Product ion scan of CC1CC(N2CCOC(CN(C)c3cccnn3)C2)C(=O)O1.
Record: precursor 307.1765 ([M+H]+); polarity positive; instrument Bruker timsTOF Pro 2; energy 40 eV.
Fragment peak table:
100.0398 / 14; 107.0608 / 5; 112.0759 / 3; 122.0718 / 22; 130.0500 / 5; 134.0716 / 4; 136.0868 / 3; 148.0875 / 100; 151.0865 / 4; 164.0823 / 4; 166.0979 / 24; 172.0973 / 5; 194.1291 / 13; 196.0963 / 4; 221.1407 / 7; 307.1767 / 18
